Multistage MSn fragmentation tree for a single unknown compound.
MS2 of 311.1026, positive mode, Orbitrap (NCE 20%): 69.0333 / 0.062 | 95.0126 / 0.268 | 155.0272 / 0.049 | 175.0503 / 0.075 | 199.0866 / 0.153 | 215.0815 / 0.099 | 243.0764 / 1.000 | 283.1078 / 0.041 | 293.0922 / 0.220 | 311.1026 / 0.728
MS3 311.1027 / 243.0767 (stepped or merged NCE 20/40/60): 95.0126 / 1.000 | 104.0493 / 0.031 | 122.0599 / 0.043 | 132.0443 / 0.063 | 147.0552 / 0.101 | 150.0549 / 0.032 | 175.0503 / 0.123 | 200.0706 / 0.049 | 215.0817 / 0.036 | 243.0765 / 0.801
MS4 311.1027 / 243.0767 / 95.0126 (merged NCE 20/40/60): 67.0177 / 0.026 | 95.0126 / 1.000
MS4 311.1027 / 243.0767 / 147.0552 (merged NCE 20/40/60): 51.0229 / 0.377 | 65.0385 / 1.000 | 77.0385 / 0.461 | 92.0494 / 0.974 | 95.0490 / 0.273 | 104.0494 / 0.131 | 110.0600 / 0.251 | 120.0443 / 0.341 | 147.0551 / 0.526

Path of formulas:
C17H15N2O4+, minus C4H4O gives C13H11N2O3+, minus C8H8N2O gives C5H3O2+
C17H15N2O4+, minus C4H4O gives C13H11N2O3+, minus C5H4O2 gives C8H7N2O+
State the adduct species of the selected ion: [M+H]+. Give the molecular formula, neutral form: C17H14N2O4. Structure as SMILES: Cc1ccc(NC(=O)c2ccco2)cc1NC(=O)c1ccco1.
